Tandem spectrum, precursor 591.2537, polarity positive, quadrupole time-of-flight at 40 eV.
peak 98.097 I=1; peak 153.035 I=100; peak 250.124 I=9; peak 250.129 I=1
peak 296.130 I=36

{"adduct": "[2M+H]+", "neutral_mass": "295.1220", "formula": "C15H18FNO4", "smiles": "COc1ccc(C(=O)N2CCCC(C)C2C(=O)O)c(F)c1"}
